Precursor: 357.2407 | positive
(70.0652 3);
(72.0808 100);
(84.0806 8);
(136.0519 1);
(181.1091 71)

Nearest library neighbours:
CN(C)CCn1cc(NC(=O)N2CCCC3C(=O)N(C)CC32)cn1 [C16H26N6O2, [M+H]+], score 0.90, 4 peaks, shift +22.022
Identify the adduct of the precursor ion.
[M+H]+
Formula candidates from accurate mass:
C19H28N6O (+2.7 ppm), C24H30F2 (+5.2 ppm), C14H28F4N6 (+6.4 ppm), C21H37ClS (+8.3 ppm), C12H33N6O4P (+9.4 ppm); 26 CHNOPSFCl formulas within 10 ppm
Formula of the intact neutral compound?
C19H28N6O
What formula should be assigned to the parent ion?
C19H29N6O+
Give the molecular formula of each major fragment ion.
181.1091 C8H13N4O+; 84.0806 C5H10N+; 72.0808 C4H10N+; 70.0652 C4H8N+
Detected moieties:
tertiary amine, aniline nitrogen, urea, benzene ring, piperidine, pyrazole
Structure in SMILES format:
CN(C)CCn1ccc(NC(=O)N2CCCC(Nc3ccccc3)C2)n1
Which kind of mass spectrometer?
Bruker timsTOF Pro 2
Collision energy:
40 eV
Collision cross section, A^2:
184.2
